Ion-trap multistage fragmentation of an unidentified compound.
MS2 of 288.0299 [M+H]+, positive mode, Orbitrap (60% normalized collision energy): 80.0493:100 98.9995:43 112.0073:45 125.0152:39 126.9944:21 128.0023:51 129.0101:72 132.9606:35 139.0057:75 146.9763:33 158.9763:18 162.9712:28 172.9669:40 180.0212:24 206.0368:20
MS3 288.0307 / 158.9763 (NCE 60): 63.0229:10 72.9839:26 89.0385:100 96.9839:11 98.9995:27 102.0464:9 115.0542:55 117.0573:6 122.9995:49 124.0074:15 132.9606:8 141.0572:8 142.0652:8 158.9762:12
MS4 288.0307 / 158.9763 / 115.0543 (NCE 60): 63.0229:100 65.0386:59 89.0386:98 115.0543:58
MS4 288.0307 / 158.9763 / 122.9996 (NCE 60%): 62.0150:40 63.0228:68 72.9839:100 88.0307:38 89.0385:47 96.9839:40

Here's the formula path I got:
C11H12Cl2N3O2+, minus C4H7N3O2 gives C7H5Cl2+, minus ClH gives C7H4Cl+
What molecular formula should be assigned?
C11H11Cl2N3O2
Resolved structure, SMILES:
OCc1cn(CCOc2c(Cl)cccc2Cl)nn1
